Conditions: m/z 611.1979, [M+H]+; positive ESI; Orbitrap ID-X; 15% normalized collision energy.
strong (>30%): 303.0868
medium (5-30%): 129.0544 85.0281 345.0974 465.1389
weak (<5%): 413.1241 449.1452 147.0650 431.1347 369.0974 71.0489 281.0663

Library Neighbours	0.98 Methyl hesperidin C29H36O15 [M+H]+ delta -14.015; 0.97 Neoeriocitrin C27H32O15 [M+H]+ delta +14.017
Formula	C28H34O15
Fragments	465.1389 C22H25O11+; 449.1452 C22H25O10+; 413.1241 C22H21O8+; 345.0974 C18H17O7+; 303.0868 C16H15O6+; 147.0650 C6H11O4+; 129.0544 C6H9O3+; 85.0281 C4H5O2+
Neutral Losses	C6H10O4 (an anhydro-deoxyhexose) to 465.1389; C6H10O5 (an anhydrohexose) to 449.1452
Class	Flavonoid glycosides
Np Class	Shikimates and Phenylpropanoids; Flavonoids
Smiles	C1(O)C(O)C(C)OC(OC2C(Oc3cc(O)c4c(c3)OC(c3ccc(OC)c(O)c3)CC4=O)OC(CO)C(O)C2O)C1O
Name	Neohesperidin
Main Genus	Citrus
